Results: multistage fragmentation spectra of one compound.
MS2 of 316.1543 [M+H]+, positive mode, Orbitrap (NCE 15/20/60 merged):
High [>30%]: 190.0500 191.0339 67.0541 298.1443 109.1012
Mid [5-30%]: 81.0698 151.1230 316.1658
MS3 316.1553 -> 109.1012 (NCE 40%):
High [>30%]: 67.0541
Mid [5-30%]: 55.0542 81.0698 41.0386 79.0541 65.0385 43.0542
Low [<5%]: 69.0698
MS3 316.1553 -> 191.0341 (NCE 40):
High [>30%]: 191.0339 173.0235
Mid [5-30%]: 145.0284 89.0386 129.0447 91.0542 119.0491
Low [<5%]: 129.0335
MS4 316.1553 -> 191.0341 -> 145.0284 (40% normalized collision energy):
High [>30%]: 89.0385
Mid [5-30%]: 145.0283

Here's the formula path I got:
C18H22NO4+ -(C10H9NO4)-> C8H13+
{"formula": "C18H21NO4", "smiles": "O=C(NCC1(O)CCCCCC1)c1cc2ccccc2oc1=O"}
